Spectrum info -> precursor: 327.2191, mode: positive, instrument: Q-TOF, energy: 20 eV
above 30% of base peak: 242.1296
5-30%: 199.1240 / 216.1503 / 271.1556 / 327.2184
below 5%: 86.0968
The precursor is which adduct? [M+H]+
Mass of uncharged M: 326.2107
Formula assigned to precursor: C19H27N4O+
Formula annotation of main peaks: 271.1556 C15H19N4O+; 242.1296 C14H16N3O+; 216.1503 C13H18N3+; 199.1240 C13H15N2+; 86.0968 C5H12N+
Formula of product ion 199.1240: C13H15N2+
Loss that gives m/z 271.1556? C4H8
Determine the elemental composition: C19H26N4O
Total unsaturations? 9
Substructures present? urea, benzene ring, imidazole
Identify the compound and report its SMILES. CC1(C)CCN1C(=O)NCc1nccn1CCCc1ccccc1
